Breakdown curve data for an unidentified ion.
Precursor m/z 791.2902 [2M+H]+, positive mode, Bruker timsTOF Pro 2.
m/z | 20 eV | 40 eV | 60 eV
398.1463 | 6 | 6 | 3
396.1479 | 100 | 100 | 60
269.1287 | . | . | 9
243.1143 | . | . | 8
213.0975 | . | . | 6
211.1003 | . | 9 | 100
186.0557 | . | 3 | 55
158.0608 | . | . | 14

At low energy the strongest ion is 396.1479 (C22H23ClN3O2+), but at high energy 211.1003 (C11H16ClN2+) outgrows it.
FRAGMENTS	396.1479 C22H23ClN3O2+; 211.1003 C11H16ClN2+; 158.0608 C10H8NO+
FORMULA	C22H22ClN3O2
SMILES	O=C(Cc1cc2ccccc2c(=O)[nH]1)N1CCCN(c2ccccc2Cl)CC1
NAME	3-{2-[4-(2-chlorophenyl)-1,4-diazepan-1-yl]-2-oxoethyl}-1,2-dihydroisoquinolin-1-one
